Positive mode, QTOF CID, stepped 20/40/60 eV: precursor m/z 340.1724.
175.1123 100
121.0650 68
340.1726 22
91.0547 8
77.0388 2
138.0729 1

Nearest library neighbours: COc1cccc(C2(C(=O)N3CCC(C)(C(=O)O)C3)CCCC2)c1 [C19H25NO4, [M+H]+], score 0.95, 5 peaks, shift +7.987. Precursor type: [M+H]+. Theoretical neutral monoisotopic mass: 339.1646. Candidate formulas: C18H23F2NO3 (+1.5 ppm), C8H21F4N7O3 (+2.7 ppm), C14H30NO4PS (+5.3 ppm); 34 CHNOPSFCl formulas within 10 ppm. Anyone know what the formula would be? C18H23F2NO3. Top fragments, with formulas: 121.0650 C8H9O+, 91.0547 C7H7+. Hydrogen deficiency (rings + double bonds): 7. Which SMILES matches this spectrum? COc1cccc(C2(C(=O)N3CCC(OC(F)F)C3)CCCC2)c1.
